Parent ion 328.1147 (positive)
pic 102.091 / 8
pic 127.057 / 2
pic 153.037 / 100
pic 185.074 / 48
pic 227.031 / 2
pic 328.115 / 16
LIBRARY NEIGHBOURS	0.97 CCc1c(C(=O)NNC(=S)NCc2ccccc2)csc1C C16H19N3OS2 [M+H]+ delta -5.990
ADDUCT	[M+H]+
CANDIDATE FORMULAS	C14H21N3O2S2 (-0.3 ppm), C19H15F2NO2 (+1.0 ppm), C12H15F2N7S (-1.1 ppm); 28 CHNOPSFCl formulas within 5 ppm
FORMULA	C14H21N3O2S2
PRECURSOR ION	C14H22N3O2S2+
FRAGMENTS	185.074 C8H13N2OS+; 153.037 C8H9OS+; 102.091 C5H12NO+
SMILES	CCc1c(C(=O)NNC(=S)NCC2CCCO2)csc1C
INSTRUMENT	Orbitrap ID-X
COLLISION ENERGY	NCE 15%
